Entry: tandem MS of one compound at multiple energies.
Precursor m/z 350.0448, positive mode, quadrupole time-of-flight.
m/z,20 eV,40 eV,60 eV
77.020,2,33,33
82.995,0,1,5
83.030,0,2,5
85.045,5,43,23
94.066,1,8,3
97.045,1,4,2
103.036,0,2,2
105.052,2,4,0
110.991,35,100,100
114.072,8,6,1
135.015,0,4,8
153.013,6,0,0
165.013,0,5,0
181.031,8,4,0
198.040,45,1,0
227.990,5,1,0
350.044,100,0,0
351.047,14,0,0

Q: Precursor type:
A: [M+H]+
Q: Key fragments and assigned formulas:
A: 85.045 C5H6F+; 77.020 C3H3F2+
Q: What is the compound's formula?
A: C12H13F2N3O3S2
Q: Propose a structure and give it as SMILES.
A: O=S(=O)(CCC1CC1(F)F)NCc1noc(-c2cccs2)n1
